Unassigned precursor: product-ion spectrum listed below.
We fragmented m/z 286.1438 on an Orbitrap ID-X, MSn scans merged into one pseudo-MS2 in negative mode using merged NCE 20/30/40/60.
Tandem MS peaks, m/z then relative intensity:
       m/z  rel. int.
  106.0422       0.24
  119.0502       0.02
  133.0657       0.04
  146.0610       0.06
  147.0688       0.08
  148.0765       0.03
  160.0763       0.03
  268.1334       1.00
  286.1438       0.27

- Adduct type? [M-H]-
- Formula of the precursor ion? C17H20NO3-
- Give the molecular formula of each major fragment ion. 268.1334 C17H18NO2-, 148.0765 C9H10NO-, 147.0688 C9H9NO-, 146.0610 C9H8NO-, 133.0657 C9H9O-, 106.0422 C7H6O-
- Molecular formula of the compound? C17H21NO3
- Common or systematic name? ritodrine
- Resolved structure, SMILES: c1cc(O)ccc1C(O)C(C)NCCc1ccc(O)cc1
